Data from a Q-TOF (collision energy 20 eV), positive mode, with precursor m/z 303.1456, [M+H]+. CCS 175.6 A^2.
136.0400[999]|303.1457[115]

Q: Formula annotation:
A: C15H18N4O3
Q: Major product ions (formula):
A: 136.0400 C7H6NO2+
Q: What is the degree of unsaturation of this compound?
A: 9
Q: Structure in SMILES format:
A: n1oc(C2CCN(C(=O)c3ccc(OC)nc3)CC2)nc1C
